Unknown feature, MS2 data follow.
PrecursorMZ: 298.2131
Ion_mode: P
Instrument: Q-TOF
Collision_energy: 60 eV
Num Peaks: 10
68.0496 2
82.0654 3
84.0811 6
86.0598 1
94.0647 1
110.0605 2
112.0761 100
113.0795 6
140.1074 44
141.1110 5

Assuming [M+H]+, what neutral mass results? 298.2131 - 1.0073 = 297.2058 Da.
Mass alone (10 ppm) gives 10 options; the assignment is C15H27N3O3, error +2.0 ppm, RDBE 4.
Annotated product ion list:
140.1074 C8H14NO+, loss of C7H14N2O2
112.0761 C6H10NO+, loss of C9H18N2O2
84.0811 C5H10N+, loss of C10H18N2O3
Suggested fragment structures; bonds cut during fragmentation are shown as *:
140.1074 *C1(N2CCOCC2)CCC1
112.0761 *CCC(=O)NC(C)C
This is 3-{[1-(morpholin-4-yl)cyclobutyl]formamido}-N-(propan-2-yl)propanamide (C15H27N3O3): CC(C)NC(=O)CCNC(=O)C1(N2CCOCC2)CCC1
